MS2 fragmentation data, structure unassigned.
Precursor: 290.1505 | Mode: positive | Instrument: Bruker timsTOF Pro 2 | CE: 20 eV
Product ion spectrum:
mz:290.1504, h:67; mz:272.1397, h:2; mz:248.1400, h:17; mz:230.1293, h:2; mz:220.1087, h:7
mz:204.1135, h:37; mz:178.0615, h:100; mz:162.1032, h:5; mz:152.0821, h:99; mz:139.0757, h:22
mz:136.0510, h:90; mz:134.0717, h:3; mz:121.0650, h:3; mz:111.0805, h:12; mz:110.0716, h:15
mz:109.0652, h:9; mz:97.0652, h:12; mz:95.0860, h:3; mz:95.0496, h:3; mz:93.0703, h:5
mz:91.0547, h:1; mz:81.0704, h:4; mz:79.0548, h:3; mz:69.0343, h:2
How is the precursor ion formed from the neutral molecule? [M+H]+
MONOISOTOPIC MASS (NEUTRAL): 289.1426
Precursor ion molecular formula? C15H20N3O3+
Peak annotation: 248.1400 C13H18N3O2+, 204.1135 C11H14N3O+, 178.0615 C8H8N3O2+, 152.0821 C7H10N3O+, 139.0757 C8H11O2+, 136.0510 C6H6N3O+, 110.0716 C5H8N3+, 97.0652 C6H9O+
Propose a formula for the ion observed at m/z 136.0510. C6H6N3O+
What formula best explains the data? C15H19N3O3
Annotation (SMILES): c1(NC(=O)C2CCOC2C2CC2)ncccc1NC(C)=O
